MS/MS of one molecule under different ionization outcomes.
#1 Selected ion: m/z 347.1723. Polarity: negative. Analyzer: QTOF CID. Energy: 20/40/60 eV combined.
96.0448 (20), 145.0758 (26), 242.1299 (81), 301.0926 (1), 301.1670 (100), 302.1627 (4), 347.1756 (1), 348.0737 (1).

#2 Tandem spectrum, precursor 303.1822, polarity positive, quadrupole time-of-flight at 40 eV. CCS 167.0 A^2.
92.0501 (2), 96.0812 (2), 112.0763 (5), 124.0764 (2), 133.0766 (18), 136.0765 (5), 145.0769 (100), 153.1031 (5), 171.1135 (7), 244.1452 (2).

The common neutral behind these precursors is 302.1741 from 347.1723 as [M+HCOO]-, 302.1749 from 303.1822 as [M+H]+.
- State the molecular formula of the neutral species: C16H22N4O2
- Peak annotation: from the [M+HCOO]- precursor, 301.1670 C16H21N4O2-; 242.1299 C14H16N3O-; 145.0758 C9H9N2-; 96.0448 C5H6NO-
- Connectivity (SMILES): Cc1ccc2ncc(CN3CCCC(O)(CC(N)=O)C3)n2c1
